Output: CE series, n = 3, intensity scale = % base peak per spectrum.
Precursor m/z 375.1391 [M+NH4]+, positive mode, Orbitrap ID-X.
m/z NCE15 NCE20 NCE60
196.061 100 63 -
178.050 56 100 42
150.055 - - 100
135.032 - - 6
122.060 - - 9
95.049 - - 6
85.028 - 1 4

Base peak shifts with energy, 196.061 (C9H10NO4+) first, then 150.055 (C8H8NO2+) at the top of the ramp.
Question: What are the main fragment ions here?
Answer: 196.061 C9H10NO4+; 178.050 C9H8NO3+; 150.055 C8H8NO2+
Question: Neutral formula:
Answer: C15H19NO9
Question: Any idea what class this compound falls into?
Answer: Carbohydrates and carbohydrate conjugates
Question: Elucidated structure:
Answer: COc1ccc2c(c1)OC(OC1OC(CO)C(O)C(O)C1O)C(=O)N2
Question: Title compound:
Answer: (2S,3R,4S,5S,6R)-2-[[(2R)-3-hydroxy-7-methoxy-2H-1,4-benzoxazin-2-yl]oxy]-6-(hydroxymethyl)oxane-3,4,5-triol
